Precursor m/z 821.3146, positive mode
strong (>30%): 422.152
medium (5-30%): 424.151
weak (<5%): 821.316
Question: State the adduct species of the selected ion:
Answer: [2M+Na]+
Question: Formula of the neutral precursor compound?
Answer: C21H25N3O3S
Question: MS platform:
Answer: Bruker timsTOF Pro 2
Question: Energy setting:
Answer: 20/40/60 eV combined
Question: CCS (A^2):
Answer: 279.5
